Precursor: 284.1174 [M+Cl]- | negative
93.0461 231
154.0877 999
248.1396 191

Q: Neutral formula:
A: C13H19N3O2
Q: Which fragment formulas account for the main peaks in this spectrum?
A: 248.1396 C13H18N3O2-, 154.0877 C8H12NO2-, 93.0461 C5H5N2-
Q: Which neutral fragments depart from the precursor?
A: ClH (hydrogen chloride) to 248.1396
Q: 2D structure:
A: O=C(NCC1(O)CCCCC1)Nc1ccncc1
Q: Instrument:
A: Bruker timsTOF Pro 2
Q: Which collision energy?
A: 20 eV
Q: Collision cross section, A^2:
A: 167.1
